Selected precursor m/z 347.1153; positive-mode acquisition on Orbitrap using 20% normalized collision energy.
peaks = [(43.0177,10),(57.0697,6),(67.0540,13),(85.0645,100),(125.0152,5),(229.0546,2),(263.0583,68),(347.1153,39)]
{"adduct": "[M+H]+", "formula": "C18H19ClN2O3", "fragments": "263.0583 C13H12ClN2O2+, 85.0645 C5H9O+, 67.0540 C5H7+, 57.0697 C4H9+, 43.0177 C2H3O+", "rdbe": "10", "smiles": "O=C(NCc1ccc(Cl)cc1)c1ccc(OCC2CCCO2)nc1"}
